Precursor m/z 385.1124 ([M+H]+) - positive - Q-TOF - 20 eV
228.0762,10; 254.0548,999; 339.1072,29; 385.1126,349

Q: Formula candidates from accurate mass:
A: C16H15F3N4O4 (+1.5 ppm), C14H26ClN2O4PS (+3.1 ppm), C10H20ClF3N4O6 (+7.2 ppm); 159 CHNOPSFCl formulas within 10 ppm
Q: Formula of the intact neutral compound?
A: C16H15F3N4O4
Q: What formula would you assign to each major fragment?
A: 254.0548 C11H7F3N3O+
Q: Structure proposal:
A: Cc1c(C(=O)N2CCOC(C(=O)O)C2)cnn1-c1ccc(C(F)(F)F)cn1
